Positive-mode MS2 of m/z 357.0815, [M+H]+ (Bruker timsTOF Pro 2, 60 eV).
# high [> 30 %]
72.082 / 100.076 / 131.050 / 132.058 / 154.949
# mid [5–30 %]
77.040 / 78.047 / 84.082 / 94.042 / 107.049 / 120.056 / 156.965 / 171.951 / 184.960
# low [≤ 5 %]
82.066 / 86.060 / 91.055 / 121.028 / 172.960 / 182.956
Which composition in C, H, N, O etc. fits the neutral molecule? C15H21BrN2O3
Inferred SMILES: c1(OCC(O)CN2CCCNC(=O)C2C)cccc(Br)c1
